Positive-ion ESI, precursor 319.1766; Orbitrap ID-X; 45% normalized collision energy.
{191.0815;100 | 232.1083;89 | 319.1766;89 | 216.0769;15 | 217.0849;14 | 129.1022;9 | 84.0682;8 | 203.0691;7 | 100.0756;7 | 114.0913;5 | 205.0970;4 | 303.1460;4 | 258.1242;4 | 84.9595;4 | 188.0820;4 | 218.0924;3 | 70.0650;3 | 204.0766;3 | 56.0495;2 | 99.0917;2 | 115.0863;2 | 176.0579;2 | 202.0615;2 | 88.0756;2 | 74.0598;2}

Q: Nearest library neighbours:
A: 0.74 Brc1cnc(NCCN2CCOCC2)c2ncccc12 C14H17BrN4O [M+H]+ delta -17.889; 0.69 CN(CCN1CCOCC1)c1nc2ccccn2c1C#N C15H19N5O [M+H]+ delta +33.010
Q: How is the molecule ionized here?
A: [M+H]+
Q: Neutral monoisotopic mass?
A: 318.1692
Q: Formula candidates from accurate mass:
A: C16H22N4O3 (+0.4 ppm), C11H25F3N4OS (-2.5 ppm), C11H23ClN8O (+3.1 ppm), C11H22F4N4O2 (+4.5 ppm), C15H26O7 (+4.6 ppm); 14 CHNOPSFCl formulas within 5 ppm
Q: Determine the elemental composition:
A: C16H22N4O3
Q: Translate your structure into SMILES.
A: COc1cc2ncnc(N3CCN(CCO)CC3)c2cc1OC
